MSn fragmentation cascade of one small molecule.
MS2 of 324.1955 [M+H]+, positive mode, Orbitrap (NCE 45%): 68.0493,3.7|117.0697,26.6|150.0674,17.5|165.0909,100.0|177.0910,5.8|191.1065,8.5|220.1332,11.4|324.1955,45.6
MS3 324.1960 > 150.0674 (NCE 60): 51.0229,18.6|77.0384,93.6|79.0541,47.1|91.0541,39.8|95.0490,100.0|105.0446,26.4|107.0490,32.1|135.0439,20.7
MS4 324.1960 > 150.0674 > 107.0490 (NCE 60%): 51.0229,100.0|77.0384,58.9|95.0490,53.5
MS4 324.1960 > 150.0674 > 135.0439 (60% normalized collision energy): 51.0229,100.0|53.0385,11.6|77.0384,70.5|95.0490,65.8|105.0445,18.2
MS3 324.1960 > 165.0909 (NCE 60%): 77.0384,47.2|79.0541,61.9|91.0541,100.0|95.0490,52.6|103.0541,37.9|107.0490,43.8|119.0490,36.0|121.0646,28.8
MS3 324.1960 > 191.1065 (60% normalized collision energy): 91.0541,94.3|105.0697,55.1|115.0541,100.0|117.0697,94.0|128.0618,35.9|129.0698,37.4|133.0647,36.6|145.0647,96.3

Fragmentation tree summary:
C21H26NO2+ -(C12H16N)-> C9H10O2+ -(C2H3O)-> C7H7O+
C21H26NO2+ -(C12H16N)-> C9H10O2+ -(CH3)-> C8H7O2+
C21H26NO2+ -(C11H13N)-> C10H13O2+
C21H26NO2+ -(C9H11N)-> C12H15O2+
Question: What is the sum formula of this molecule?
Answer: C21H25NO2
Question: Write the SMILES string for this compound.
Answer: COc1cc2c(cc1OC)C1CC(c3ccccc3)CCN1CC2
